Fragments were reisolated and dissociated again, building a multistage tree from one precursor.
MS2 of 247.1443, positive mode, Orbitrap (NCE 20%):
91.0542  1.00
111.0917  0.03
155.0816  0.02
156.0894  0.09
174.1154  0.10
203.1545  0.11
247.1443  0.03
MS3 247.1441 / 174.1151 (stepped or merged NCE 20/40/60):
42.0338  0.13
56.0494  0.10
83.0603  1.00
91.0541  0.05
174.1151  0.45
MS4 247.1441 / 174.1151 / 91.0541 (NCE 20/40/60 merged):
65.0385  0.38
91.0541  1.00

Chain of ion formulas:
C14H19N2O2+, minus C3H5O2 gives C11H14N2+, minus C4H7N2 gives C7H7+
ADDUCT: [M+H]+
FORMULA: C14H18N2O2
SMILES: O=C(OCc1ccccc1)N1CCNCC12CC2
